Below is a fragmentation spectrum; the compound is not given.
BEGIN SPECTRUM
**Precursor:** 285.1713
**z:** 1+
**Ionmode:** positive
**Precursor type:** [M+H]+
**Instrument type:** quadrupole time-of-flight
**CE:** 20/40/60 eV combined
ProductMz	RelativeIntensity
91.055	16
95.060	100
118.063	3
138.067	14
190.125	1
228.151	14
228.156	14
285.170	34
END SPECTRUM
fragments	138.067 C6H8N3O+; 95.060 C5H7N2+; 91.055 C7H7+
diagnostic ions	91.055 = benzyl/tropylium
formula	C16H20N4O
rdbe	9
smiles	CN(Cc1cnn(C)c1)C(=O)NC1CC1c1ccccc1
